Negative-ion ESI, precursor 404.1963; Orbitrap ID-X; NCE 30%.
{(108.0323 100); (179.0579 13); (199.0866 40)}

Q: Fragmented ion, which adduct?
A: [M-H]-
Q: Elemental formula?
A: C24H27N3O3
Q: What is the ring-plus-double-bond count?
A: 13
Q: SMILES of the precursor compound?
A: CC(C)(COCc1ccccc1)NC(=O)Nc1ccc(=O)n(Cc2ccccc2)c1
